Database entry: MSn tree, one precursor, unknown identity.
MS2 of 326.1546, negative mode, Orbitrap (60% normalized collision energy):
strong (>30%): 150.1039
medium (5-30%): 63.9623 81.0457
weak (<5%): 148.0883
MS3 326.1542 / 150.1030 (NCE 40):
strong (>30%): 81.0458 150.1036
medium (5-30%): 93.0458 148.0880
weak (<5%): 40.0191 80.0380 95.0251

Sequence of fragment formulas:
C15H24N3O3S-, minus C7H12O3S gives C8H12N3-
Name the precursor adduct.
[M-H]-
Elemental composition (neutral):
C15H25N3O3S
Report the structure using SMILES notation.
N1(S(=O)(=O)CCC2CCCOC2)CCCC(c2ccn[nH]2)C1
